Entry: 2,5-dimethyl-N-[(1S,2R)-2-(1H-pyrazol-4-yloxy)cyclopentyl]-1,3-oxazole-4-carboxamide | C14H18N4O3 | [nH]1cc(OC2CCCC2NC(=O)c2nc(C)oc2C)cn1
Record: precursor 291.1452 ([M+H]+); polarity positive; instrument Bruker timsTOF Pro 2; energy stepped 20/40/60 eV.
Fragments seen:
Big peaks (30-100%):
207.114 [C11H15N2O2+]	124.040 [C6H6NO2+]
Mid-size peaks (5-30%):
291.146 [C14H19N4O3+]	82.030 [C4H4NO+]
Small peaks (0-5%):
151.087 [C8H11N2O+]	141.067 [C6H9N2O2+]	96.045 [C5H6NO+]
Collision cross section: 169.7
